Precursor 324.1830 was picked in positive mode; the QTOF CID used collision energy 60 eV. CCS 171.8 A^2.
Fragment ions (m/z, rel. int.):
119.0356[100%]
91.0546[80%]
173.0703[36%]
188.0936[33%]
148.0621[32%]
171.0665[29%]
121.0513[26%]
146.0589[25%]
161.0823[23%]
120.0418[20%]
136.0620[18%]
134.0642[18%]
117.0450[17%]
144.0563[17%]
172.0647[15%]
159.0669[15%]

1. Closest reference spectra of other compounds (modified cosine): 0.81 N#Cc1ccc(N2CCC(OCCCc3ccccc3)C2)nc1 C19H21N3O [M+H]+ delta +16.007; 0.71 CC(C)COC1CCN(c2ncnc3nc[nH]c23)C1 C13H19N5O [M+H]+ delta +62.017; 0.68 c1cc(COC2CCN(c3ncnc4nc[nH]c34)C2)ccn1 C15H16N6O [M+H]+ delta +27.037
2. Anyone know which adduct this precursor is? [M+H]+
3. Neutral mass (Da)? 323.1746
4. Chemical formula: C18H21N5O
5. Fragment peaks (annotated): 188.0936 C9H10N5+; 171.0665 C9H7N4+; 161.0823 C8H9N4+; 148.0621 C6H6N5+; 136.0620 C5H6N5+; 121.0513 C5H5N4+; 119.0356 C5H3N4+; 91.0546 C7H7+
6. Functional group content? benzene ring; pyrrolidine; imidazole; pyrimidine
7. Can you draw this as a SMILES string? c1ccc(CCCOC2CCN(c3ncnc4nc[nH]c34)C2)cc1
